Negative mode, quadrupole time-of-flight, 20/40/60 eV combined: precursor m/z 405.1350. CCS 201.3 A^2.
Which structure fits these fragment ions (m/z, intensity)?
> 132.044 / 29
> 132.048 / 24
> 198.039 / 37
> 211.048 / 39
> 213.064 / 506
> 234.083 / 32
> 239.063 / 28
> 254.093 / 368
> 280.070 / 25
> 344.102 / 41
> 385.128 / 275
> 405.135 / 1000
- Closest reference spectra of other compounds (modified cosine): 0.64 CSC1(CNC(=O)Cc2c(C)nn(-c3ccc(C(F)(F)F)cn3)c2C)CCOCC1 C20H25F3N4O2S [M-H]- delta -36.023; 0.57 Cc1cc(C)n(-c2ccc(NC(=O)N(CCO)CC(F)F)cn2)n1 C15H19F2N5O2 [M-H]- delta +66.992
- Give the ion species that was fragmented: [M-H]-
- State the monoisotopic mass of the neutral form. 406.1417
- Molecular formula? C20H18F4N4O
- Identify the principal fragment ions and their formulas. 385.128 C20H16F3N4O-, 234.083 C12H10F2N3-, 211.048 C10H6F3N2-
- Substructures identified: amide, benzene ring, pyridine, pyrazole, trifluoromethyl, aryl fluoride
- Predicted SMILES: Cc1ccc(NC(=O)Cc2c(C)nn(-c3ccc(C(F)(F)F)cn3)c2C)c(F)c1
